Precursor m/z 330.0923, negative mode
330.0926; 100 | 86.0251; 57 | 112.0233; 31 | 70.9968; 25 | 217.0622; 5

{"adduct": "[M-H]-", "formula": "C16H17N3O3S", "smiles": "c1cc(NC(=O)c2sc(C)nc2C)ccc1CN1CCOC1=O", "name": "2,4-dimethyl-N-{4-[(2-oxo-1,3-oxazolidin-3-yl)methyl]phenyl}-1,3-thiazole-5-carboxamide", "instrument": "Bruker timsTOF Pro 2", "collision_energy": "20/40/60 eV combined", "ccs": "186.5"}
